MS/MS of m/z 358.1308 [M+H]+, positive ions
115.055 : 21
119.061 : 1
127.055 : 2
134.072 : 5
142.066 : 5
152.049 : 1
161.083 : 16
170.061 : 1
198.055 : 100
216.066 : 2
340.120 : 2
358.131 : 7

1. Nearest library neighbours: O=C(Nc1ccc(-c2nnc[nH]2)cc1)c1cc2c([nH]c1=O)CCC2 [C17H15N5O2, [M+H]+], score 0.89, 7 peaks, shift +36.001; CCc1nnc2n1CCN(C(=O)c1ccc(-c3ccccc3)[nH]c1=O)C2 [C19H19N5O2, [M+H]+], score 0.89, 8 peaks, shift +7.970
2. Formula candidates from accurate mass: C13H21F2NO8 (0.0 ppm), C20H15N5O2 (+2.7 ppm), C12H20ClN9S (-4.4 ppm), C14H23ClF3N3S (-5.1 ppm), C19H19NO6 (+6.4 ppm); 70 CHNOPSFCl formulas within 10 ppm
3. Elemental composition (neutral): C20H15N5O2
4. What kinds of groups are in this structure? amide, benzene ring, pyridine
5. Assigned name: 2-oxo-6-phenyl-N-[4-(4H-1,2,4-triazol-3-yl)phenyl]-1,2-dihydropyridine-3-carboxamide
6. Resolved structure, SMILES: c1cc(NC(=O)c2ccc(-c3ccccc3)[nH]c2=O)ccc1-c1nnc[nH]1
7. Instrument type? Bruker timsTOF Pro 2
8. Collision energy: 20/40/60 eV combined
9. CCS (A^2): 196.4
